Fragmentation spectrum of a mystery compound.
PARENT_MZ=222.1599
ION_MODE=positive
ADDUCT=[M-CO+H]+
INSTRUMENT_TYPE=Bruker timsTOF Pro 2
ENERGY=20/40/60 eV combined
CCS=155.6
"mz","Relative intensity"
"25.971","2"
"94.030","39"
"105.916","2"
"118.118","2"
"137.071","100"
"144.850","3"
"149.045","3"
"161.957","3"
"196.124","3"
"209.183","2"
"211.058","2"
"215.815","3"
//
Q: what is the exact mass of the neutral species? 249.1477
What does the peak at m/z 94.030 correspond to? C5H4NO+
Loss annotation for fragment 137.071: C5H11N
Q: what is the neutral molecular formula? C13H19N3O2
How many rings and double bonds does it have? 6
Contained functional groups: amide; lactam; piperazine
Proposed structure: CCCC1(C)C(=O)NCCN1C(=O)c1ccc[nH]1
